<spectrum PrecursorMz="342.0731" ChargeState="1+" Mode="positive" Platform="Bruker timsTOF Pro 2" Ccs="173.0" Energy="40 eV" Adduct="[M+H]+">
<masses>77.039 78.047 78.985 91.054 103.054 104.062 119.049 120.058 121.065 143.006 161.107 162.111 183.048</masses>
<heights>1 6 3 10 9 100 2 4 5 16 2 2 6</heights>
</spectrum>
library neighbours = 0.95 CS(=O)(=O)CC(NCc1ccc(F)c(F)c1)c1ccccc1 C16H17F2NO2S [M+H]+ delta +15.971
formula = C16H17ClFNO2S
fragments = 183.048 C9H11O2S+; 143.006 C7H5ClF+; 104.062 C8H8+; 103.054 C8H7+; 91.054 C7H7+
smiles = CS(=O)(=O)CC(NCc1cccc(Cl)c1F)c1ccccc1
